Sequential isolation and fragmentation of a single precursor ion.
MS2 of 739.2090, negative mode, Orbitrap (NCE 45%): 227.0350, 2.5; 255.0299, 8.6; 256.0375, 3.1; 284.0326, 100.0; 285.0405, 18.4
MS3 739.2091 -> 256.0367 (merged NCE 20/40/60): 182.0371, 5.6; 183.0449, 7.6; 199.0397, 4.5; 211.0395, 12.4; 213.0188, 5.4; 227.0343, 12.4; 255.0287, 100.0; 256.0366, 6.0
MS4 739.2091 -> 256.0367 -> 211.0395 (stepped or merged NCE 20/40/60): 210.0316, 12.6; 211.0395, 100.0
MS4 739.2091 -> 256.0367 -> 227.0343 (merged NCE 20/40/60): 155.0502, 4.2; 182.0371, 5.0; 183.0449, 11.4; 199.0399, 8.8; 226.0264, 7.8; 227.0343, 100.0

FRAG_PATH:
C33H39O19- -(C19H31O14)-> C14H8O5- -(CHO2)-> C13H7O3-
C33H39O19- -(C19H31O14)-> C14H8O5- -(CHO)-> C13H7O4-
1. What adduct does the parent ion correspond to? [M-H]-
2. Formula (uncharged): C33H40O19
3. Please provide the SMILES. CC1OC(OCC2OC(Oc3c(-c4ccc(O)cc4)oc4cc(O)cc(O)c4c3=O)C(OC3OC(C)C(O)C(O)C3O)C(O)C2O)C(O)C(O)C1O
4. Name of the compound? Clitorin
